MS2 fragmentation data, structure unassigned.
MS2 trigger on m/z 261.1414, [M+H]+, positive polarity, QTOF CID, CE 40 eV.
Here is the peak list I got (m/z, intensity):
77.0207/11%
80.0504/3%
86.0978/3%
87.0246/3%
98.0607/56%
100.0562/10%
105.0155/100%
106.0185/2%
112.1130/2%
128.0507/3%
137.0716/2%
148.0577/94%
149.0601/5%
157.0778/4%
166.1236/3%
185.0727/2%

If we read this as [M+H]+, the neutral should be 261.1414 - 1.0073 = 260.1341 Da.
With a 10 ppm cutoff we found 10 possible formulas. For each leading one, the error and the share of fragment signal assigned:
C12H18F2N2O2 +1.9 ppm, 98%
C15H17FN2O +6.3 ppm, 63%
C12H21FN2OS -6.7 ppm, 95%
The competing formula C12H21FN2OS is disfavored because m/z 77.0207, explained by C12H18F2N2O2 as C3H3F2+, is not a subformula ion of it.
Fragments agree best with C12H18F2N2O2, which has 4 rings plus double bonds and a +1.9 ppm error.
Peak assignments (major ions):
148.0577 C6H8F2NO+, loss of C6H11NO
105.0155 C4H3F2O+, loss of C8H16N2O
100.0562 C5H7FN+, loss of C7H12FNO2
98.0607 C5H8NO+, loss of C7H11F2NO
77.0207 C3H3F2+, loss of C9H16N2O2
ID: C1(F)(F)CC1C(=O)N1CCNC(=O)C1CC(C)C  FORMULA: C12H18F2N2O2
Some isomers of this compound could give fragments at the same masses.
